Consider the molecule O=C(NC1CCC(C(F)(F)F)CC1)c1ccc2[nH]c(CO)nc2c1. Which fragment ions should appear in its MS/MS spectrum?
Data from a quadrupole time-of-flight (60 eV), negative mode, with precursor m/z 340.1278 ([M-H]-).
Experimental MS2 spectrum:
<peak_list>
<Peak mz="115.0297" intensity="2.9" ann="C7H3N2-"/>
<Peak mz="116.0375" intensity="4.3" ann="C7H4N2-"/>
<Peak mz="117.0456" intensity="100.0" ann="C7H5N2-"/>
<Peak mz="142.0406" intensity="6.0" ann="C8H4N3-"/>
<Peak mz="160.0516" intensity="7.0" ann="C8H6N3O-"/>
<Peak mz="310.1192" intensity="4.3" ann="C15H15F3N3O-"/>
</peak_list>
CCS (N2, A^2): 184.0
